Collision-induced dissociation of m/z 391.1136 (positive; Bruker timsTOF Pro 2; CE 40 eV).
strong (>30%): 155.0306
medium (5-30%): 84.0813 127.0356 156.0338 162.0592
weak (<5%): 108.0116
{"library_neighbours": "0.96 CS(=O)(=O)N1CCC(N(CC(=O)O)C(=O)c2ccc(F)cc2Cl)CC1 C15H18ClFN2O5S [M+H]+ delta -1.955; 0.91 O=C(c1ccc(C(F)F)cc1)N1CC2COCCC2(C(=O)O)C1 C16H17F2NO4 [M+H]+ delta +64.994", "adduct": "[M+H]+", "formula": "C16H20F2N2O5S", "precursor_ion": "C16H21F2N2O5S+", "smiles": "S(C)(=O)(=O)N1CCC(N(CC(=O)O)C(=O)c2cc(C)c(F)cc2F)CC1", "name": "2-[1-(2,4-difluoro-5-methylphenyl)-N-(1-methanesulfonylpiperidin-4-yl)formamido]acetic acid"}
